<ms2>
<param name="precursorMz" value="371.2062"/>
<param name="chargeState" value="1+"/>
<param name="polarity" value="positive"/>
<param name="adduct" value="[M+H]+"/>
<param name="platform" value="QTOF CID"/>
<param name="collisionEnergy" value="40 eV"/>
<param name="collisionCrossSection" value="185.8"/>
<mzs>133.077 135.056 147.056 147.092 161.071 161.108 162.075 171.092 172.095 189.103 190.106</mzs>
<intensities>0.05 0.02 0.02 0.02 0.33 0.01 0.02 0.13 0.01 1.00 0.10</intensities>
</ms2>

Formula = C18H25F3N4O
Smiles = CC1CN(C(=O)c2cccnc2N2CCCCC2)CCN1CC(F)(F)F
